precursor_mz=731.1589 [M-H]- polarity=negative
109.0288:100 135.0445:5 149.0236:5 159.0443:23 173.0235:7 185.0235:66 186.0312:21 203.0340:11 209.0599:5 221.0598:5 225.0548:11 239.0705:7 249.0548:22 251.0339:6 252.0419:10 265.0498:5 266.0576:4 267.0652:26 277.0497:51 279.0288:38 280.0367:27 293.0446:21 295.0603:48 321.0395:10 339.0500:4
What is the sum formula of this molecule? C37H32O16. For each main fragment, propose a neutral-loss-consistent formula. 277.0497 C17H9O4-, 185.0235 C11H5O3-, 109.0288 C6H5O2-. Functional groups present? carboxylic acid; ester; phenol; methoxy; benzene ring. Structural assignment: COC(=O)C(Cc1ccc(O)c(O)c1)OC(=O)C1c2c(C=CC(=O)OC(Cc3ccc(O)c(O)c3)C(=O)O)ccc(O)c2OC1c1ccc(O)c(O)c1. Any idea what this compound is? 9''-Methyl salvianolate B. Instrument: Orbitrap ID-X. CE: 60% (normalized).
